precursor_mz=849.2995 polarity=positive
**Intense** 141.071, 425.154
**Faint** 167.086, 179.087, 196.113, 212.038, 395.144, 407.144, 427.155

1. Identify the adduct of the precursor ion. [2M+H]+
2. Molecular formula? C23H24N2O4S
3. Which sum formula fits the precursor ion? C46H49N4O8S2+
4. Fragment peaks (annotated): 212.038 C9H10NO3S+; 141.071 C11H9+
5. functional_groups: amide; sulfonamide; benzene ring
6. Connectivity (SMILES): CCNS(=O)(=O)c1cccc(C(=O)N2CC(OCc3cccc4ccccc34)C2)c1
7. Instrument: Bruker timsTOF Pro 2
8. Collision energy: 40 eV
9. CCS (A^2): 277.9
